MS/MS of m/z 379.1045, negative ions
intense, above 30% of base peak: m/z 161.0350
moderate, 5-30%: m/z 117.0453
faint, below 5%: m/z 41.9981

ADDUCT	[M+HCOO]-
CANDIDATE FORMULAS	C18H14N4O3 (-0.9 ppm), C17H18O7 (+3.1 ppm), C11H20ClN6O2P (-3.3 ppm), C15H15FN4O4 (-4.3 ppm); 41 CHNOPSFCl formulas within 5 ppm
FORMULA	C18H14N4O3
SMILES	C(=O)(Nc1ccc2c(c1)C(=O)NC2=O)NC(C)c1ccc(C#N)cc1
INSTRUMENT	Orbitrap ID-X
COLLISION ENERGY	60% (normalized)
